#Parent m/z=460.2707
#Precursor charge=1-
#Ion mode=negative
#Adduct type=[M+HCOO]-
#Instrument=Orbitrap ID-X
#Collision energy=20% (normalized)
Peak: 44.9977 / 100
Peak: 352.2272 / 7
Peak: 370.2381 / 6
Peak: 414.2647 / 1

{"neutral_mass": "415.2723", "formula": "C25H37NO4", "name": "Bimatoprost", "smiles": "CCNC(=O)CCCC=CCC1C(O)CC(O)C1C=CC(O)CCc1ccccc1"}
